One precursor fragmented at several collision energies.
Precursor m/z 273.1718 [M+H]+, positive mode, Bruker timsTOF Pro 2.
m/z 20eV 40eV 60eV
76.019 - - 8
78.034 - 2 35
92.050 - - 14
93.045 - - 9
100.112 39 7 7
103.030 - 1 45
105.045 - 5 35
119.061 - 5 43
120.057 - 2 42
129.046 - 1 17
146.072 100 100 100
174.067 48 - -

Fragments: 174.067 C9H8N3O+; 146.072 C8H8N3+; 129.046 C8H5N2+; 120.057 C6H6N3+; 119.061 C7H7N2+; 105.045 C6H5N2+; 103.030 C6H3N2+; 100.112 C6H14N+
Formula: C15H20N4O
Name: 2-{[1-(2-methylpiperidin-1-yl)-1-oxopropan-2-yl]amino}pyridine-3-carbonitrile
Smiles: CC(Nc1ncccc1C#N)C(=O)N1CCCCC1C
